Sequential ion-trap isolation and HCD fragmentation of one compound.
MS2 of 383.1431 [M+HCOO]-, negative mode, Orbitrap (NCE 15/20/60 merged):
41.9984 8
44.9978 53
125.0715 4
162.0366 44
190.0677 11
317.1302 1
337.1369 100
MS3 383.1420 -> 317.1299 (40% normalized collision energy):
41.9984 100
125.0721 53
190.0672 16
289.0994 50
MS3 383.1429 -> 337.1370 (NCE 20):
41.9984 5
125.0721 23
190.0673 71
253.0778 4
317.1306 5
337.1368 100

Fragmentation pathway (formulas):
C18H21F2N2O5- -(CH3FO2)-> C17H18FN2O3-
C18H21F2N2O5- -(CH2O2)-> C17H19F2N2O3-
{"formula": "C17H20F2N2O3", "smiles": "NC(=O)C1(O)CCN(C(=O)C2(c3ccc(F)cc3F)CCC2)CC1"}
